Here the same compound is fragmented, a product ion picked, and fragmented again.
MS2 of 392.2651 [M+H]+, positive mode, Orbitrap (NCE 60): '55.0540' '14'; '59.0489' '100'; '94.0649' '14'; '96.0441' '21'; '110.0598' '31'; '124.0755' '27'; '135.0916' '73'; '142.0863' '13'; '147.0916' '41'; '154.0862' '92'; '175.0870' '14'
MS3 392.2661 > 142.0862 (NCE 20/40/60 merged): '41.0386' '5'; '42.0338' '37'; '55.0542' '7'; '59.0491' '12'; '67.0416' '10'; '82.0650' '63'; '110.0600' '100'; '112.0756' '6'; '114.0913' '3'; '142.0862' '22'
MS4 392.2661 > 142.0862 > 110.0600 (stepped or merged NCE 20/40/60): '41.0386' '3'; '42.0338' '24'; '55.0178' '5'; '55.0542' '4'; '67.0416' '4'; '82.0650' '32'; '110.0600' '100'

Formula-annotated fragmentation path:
C20H34N5O3+ -(C13H22N4O)-> C7H12NO2+ -(CH4O)-> C6H8NO+
{"formula": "C20H33N5O3", "smiles": "CCC1(C)CN(C(=O)NCC2CC(=O)N(CCOC)C2c2cnn(C)c2C)C1"}
